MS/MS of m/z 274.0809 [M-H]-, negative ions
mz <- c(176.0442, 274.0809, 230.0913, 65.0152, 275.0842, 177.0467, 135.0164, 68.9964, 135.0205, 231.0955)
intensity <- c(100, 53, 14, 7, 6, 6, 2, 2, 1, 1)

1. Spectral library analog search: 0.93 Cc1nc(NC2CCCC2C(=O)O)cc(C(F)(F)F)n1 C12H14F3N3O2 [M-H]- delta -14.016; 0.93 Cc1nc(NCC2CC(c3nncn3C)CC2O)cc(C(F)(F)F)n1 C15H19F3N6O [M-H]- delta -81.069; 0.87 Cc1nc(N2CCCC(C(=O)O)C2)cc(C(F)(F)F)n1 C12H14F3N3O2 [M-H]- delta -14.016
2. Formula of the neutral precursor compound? C11H12F3N3O2
3. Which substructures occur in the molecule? carboxylic acid; pyrimidine; trifluoromethyl
4. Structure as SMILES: Cc1nc(NCC2(C(=O)O)CC2)cc(C(F)(F)F)n1
5. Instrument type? Bruker timsTOF Pro 2
6. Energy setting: 20/40/60 eV combined
7. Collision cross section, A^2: 162.8
